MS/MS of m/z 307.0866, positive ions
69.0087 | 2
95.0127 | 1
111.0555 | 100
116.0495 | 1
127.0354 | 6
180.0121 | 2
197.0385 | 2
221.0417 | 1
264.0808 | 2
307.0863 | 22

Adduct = [M+H]+
Formula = C13H14N4O3S
Fragments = 111.0555 C5H7N2O+
Smiles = CCCc1nnc(NS(=O)(=O)c2cccc(C)c2C#N)o1
Instrument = Bruker timsTOF Pro 2
Collision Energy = 20 eV
Ccs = 166.1
